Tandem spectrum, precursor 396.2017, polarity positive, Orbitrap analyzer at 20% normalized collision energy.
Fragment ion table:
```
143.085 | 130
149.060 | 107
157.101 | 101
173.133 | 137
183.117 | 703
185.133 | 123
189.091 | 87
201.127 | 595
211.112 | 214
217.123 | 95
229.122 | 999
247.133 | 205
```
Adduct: [M+NH4]+
Precursor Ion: C20H30NO7+
Fragments: 247.133 C15H19O3+, 229.122 C15H17O2+, 211.112 C15H15O+, 201.127 C14H17O+, 185.133 C14H17+, 183.117 C14H15+, 173.133 C13H17+, 157.101 C12H13+
Formula: C20H26O7
Np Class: Terpenoids > Sesquiterpenoids
Groups: ester, lactone, alcohol
Smiles: CC1=CCCC(CO)=CC2OC(=O)C(=C)C2C(OC(=O)C(=C)C(O)CO)C1
Name: cnicin
